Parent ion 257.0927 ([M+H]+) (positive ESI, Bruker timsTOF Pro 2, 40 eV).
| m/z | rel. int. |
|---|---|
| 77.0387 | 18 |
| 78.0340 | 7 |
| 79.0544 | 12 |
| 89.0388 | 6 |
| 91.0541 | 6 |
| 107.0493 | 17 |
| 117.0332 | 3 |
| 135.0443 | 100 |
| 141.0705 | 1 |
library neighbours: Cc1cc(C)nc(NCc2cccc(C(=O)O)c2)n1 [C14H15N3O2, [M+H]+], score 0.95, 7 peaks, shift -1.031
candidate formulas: C8H18Cl2N4O (-1.3 ppm), C14H12N2O3 (+2.5 ppm), C9H21ClN2S2 (+7.6 ppm), C9H18F2N2S2 (-9.9 ppm); 26 CHNOPSFCl formulas within 10 ppm
formula: C14H12N2O3
precursor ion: C14H13N2O3+
fragments: 135.0443 C8H7O2+; 107.0493 C7H7O+; 79.0544 C6H7+; 78.0340 C5H4N+; 77.0387 C6H5+
groups: carboxylic acid, amide, benzene ring, pyridine
name: 3-{[(pyridin-2-yl)formamido]methyl}benzoic acid
smiles: O=C(O)c1cccc(CNC(=O)c2ccccn2)c1
